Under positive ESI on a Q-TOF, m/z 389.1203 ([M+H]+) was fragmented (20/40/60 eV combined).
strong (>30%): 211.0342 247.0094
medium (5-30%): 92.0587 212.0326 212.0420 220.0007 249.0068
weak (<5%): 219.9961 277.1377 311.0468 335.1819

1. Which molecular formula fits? C19H21ClN4OS
2. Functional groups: amide; tertiary amine; benzene ring; piperidine; imidazole; thiazole; aryl chloride
3. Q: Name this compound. 1-{[6-(4-chlorophenyl)imidazo[2,1-b][1,3]thiazol-5-yl]methyl}-N-methylpiperidine-4-carboxamide
4. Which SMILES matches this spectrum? CNC(=O)C1CCN(Cc2c(-c3ccc(Cl)cc3)nc3sccn23)CC1
